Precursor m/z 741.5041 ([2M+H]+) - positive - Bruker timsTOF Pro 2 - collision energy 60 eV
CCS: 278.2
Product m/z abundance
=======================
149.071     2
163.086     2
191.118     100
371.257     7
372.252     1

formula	C20H30N6O
groups	amide; pyridine; piperidine
smiles	CCCN(CC)c1ccc(C(=O)N2CCC(c3n[nH]c(CC)n3)CC2)cn1
